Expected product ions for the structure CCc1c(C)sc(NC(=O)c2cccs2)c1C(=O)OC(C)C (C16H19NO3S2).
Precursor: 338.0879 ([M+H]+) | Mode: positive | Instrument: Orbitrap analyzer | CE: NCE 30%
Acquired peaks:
strong (>30%): 110.990 [C5H3OS+] 278.030 [C13H12NO2S2+]
medium (5-30%): 168.047 [C8H10NOS+] 186.058 [C8H12NO2S+] 194.027 [C9H8NO2S+] 296.041 [C13H14NO3S2+]
weak (<5%): 252.051 [C12H14NOS2+]
